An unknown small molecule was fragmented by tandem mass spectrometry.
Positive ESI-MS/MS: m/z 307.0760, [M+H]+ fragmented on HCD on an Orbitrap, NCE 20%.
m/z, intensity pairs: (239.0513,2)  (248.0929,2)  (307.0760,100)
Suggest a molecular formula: C15H10N6S. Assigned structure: Cc1cc(Sc2ncn[nH]2)n2c(nc3ccccc32)c1C#N. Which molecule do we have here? 3-methyl-1-(1H-1,2,4-triazol-5-ylsulfanyl)pyrido[1,2-a]benzimidazole-4-carbonitrile.
